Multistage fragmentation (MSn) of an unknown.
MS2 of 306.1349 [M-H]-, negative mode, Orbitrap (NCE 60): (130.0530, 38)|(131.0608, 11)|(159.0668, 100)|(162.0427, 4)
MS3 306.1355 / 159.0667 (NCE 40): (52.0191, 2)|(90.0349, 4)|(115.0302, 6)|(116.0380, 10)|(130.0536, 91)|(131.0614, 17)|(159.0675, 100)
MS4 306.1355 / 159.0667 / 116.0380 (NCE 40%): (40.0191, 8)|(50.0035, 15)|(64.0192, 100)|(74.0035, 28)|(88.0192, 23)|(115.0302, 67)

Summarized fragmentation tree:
C17H16N5O-, minus C9H9NO gives C8H7N4-, minus CH3N2 gives C7H4N2-
FORMULA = C17H17N5O
SMILES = Cc1cc(C)cc(NC(=O)Cc2nc(-c3ccccn3)n[nH]2)c1
NAME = N~1~-(3,5-DIMETHYLPHENYL)-2-[3-(2-PYRIDYL)-1H-1,2,4-TRIAZOL-5-YL]ACETAMIDE
